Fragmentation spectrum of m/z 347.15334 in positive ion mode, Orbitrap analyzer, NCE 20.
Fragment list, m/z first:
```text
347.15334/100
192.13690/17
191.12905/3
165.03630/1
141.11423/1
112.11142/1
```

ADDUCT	[M+H]+
FORMULA	C17H22N4O2S
SMILES	Cc1ccc(S(=O)(=O)Nc2c(C)nc(N3CCCC3)nc2C)cc1
